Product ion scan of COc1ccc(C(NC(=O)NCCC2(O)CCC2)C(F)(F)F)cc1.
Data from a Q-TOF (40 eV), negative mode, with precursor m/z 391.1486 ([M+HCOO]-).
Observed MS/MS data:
- m=140.072;h=999 C7H10NO2-
- m=112.040;h=592 C5H6NO2-
- m=124.077;h=371 C7H10NO-
- m=102.035;h=282
- m=164.052;h=266 C9H7FNO-
- m=149.028;h=207
- m=132.047;h=43
- m=191.026;h=35
- m=184.059;h=33
- m=130.030;h=24
- m=70.029;h=21 C3H4NO-
CCS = 186.3
